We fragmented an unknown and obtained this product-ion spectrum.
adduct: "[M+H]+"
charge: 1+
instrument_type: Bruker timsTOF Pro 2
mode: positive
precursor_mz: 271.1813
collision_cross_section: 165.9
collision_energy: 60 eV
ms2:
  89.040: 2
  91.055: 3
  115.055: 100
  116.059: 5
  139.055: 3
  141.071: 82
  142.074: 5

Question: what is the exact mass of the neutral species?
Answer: 270.1732
Question: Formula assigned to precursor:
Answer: C17H23N2O+
Question: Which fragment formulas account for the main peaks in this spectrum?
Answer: 141.071 C11H9+
Question: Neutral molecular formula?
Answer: C17H22N2O
Question: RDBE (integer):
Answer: 8
Question: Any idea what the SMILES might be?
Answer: CC(C)C(N)C(=O)N(C)Cc1cccc2ccccc12
